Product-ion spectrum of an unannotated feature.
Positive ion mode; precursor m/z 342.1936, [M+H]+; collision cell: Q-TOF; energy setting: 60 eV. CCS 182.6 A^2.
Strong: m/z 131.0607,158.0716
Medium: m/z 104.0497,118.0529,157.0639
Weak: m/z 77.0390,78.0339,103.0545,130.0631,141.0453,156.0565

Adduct [M+H]+ -> M = 342.1936 - 1.0073 = 341.1863 Da
Mass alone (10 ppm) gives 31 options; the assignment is C18H23N5O2, error +3.4 ppm, RDBE 10.
Fragment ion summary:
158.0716 C9H8N3+, loss of C9H16N2O2
118.0529 C7H6N2+, loss of C11H18N3O2
104.0497 C7H6N+, loss of C11H18N4O2
77.0390 C6H5+, loss of C12H19N5O2
It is 3-{7,7-dimethyl-2-oxabicyclo[3.2.0]heptan-6-yl}-1-{[2-(1H-pyrazol-1-yl)pyridin-3-yl]methyl}urea, C18H23N5O2; SMILES string CC1(C)C(NC(=O)NCc2cccnc2-n2cccn2)C2CCOC21.
